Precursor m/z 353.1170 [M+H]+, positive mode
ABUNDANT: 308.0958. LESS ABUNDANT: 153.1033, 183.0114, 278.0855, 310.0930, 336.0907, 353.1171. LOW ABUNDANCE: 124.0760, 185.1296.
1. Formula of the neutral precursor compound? C16H20N2O5S
2. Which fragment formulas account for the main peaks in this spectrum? 336.0907 C16H18NO5S+; 308.0958 C15H18NO4S+; 278.0855 C14H16NO3S+; 183.0114 C8H7O3S+; 153.1033 C8H13N2O+
3. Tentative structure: NC(=O)C12CCOCC1CN(S(=O)(=O)c1ccc3c(c1)CCO3)C2
4. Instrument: Bruker timsTOF Pro 2
5. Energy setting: 20 eV
6. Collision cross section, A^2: 177.4
